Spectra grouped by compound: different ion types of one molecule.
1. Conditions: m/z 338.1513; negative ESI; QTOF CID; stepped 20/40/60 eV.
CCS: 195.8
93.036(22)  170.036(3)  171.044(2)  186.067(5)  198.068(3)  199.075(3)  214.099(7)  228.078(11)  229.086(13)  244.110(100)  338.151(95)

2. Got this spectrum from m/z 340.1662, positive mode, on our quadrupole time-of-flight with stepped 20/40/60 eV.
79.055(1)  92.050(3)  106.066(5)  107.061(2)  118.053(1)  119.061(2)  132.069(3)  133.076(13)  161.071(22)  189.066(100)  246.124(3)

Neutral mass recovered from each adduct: 339.1586 from 338.1513 as [M-H]-; 339.1589 from 340.1662 as [M+H]+.
What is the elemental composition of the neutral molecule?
C19H21N3O3
Determine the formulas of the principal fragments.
from the [M-H]- precursor, 244.110 C13H14N3O2-; 228.078 C12H10N3O2-; 214.099 C12H12N3O-; 186.067 C10H8N3O-; 93.036 C6H5O-
Putative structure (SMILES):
CC(COc1ccccc1)NC(=O)c1ccc2c(c1)NC(=O)CN2C
